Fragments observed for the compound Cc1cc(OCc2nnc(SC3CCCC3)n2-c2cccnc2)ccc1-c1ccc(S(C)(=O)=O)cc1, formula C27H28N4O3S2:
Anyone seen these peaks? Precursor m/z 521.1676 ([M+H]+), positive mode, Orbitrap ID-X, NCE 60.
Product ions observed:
ProductMz: 191.039; 133.063; 150.012; 151.020; 192.047; 123.001; 184.089; 132.056; 137.017; 119.060; 158.059; 164.028
INTENSITY: 100; 54; 35; 24; 9; 6; 4; 3; 3; 2; 2; 2
ann: C8H7N4S+; -; -; -; -; -; C13H12O+; -; -; -; -; C7H6N3S+
